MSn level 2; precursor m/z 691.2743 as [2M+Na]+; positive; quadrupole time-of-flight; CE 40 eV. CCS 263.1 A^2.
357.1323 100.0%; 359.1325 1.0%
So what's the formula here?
C19H18N4O2
Assign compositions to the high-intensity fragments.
357.1323 C19H18N4NaO2+
